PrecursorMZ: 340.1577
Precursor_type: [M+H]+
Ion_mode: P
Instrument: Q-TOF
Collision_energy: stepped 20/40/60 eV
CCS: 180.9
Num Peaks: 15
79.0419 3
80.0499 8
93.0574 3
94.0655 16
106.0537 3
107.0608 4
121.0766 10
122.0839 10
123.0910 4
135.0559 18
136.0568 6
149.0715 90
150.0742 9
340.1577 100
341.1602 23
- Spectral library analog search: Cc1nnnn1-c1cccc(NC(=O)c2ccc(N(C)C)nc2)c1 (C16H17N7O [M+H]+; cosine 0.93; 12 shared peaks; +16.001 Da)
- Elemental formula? C18H18FN5O
- Proper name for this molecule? 6-(dimethylamino)-N-[1-(2-fluorophenyl)-5-methyl-1H-pyrazol-4-yl]pyridine-3-carboxamide
- Resolved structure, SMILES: Cc1c(NC(=O)c2ccc(N(C)C)nc2)cnn1-c1ccccc1F
